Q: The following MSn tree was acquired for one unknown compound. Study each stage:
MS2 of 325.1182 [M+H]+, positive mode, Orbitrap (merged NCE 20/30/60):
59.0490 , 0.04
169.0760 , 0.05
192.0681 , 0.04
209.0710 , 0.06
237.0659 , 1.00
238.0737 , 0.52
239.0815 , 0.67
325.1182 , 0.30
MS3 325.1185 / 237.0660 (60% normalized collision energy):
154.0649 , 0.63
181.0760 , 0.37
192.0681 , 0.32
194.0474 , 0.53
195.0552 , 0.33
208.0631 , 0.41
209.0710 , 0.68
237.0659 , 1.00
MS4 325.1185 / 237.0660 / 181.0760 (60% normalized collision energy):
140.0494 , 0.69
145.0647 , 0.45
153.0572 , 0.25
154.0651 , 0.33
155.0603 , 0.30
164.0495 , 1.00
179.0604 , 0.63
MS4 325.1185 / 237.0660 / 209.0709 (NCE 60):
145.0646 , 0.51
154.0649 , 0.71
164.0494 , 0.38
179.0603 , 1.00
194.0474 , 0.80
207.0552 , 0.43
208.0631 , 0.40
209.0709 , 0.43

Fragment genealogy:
C18H17N2O4+, minus C4H8O2 gives C14H9N2O2+, minus C2O2 gives C12H9N2+
C18H17N2O4+, minus C4H8O2 gives C14H9N2O2+, minus CO gives C13H9N2O+
Q: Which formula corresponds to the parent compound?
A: C18H16N2O4
Q: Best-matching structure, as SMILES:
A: c1c2c(cc(-c3cncc(C#N)c3)c1OC(C)(C)C(=O)O)CCO2
